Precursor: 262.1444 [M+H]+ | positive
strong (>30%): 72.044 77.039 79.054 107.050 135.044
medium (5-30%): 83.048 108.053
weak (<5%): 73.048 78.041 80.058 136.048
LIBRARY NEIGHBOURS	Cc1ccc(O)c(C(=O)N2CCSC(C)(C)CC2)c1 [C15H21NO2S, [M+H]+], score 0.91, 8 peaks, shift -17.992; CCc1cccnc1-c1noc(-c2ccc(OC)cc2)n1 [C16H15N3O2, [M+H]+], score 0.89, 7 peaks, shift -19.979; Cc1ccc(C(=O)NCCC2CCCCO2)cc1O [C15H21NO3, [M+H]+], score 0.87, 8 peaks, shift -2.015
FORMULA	C15H19NO3
PRECURSOR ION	C15H20NO3+
SMILES	Cc1ccc(C(=O)N(C)C)cc1OC(=O)C1CC1C
INSTRUMENT	Bruker timsTOF Pro 2
COLLISION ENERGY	60 eV
CCS	165.1
